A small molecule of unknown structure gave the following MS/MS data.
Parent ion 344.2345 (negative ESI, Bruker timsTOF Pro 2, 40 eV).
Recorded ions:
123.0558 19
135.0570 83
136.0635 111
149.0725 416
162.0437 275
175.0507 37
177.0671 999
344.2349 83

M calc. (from [M-H]-): 344.2345 + 1.0073 = 345.2418 Da
12 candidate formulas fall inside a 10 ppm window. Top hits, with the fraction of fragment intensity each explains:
C20H31N3O2 +0.4 ppm, 94%
C13H31N9S -1.6 ppm, 72%
C15H32ClN7 +2.9 ppm, 94%
C15H31F4N3O +4.2 ppm, 53%
C13H28FN9O +4.9 ppm, 34%
Both C20H31N3O2 and C15H32ClN7 account for the product ions equally. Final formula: C20H31N3O2 (+0.4 ppm, RDBE 7).
Given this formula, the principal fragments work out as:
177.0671 C9H9N2O2-, loss of C11H21N
162.0437 C8H6N2O2-, loss of C12H24N
149.0725 C8H9N2O-, loss of C12H21NO
136.0635 C7H8N2O-, loss of C13H22NO
135.0570 C7H7N2O-, loss of C13H23NO
Which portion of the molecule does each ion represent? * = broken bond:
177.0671 *C(=O)CCc1c(C)nc(C)[nH]c1=O
149.0725 *CCc1c(C)nc(C)[nH]c1=O
136.0635 *Cc1c(C)nc(C)[nH]c1=O
135.0570 *Cc1c(C)nc(C)[nH]c1=O
We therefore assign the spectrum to Cc1nc(C)c(CCC(=O)N2CCCC2CC2CCCCC2)c(=O)[nH]1, a compound of formula C20H31N3O2.
